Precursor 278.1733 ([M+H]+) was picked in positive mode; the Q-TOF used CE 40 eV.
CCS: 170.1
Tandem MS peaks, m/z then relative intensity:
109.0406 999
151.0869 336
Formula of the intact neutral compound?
C12H19N7O
Connectivity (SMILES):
N(C(=O)c1cc(C)n(C(C)C)n1)C(C)c1nnnn1C
State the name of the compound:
5-methyl-N-[1-(1-methyl-1H-1,2,3,4-tetrazol-5-yl)ethyl]-1-(propan-2-yl)-1H-pyrazole-3-carboxamide
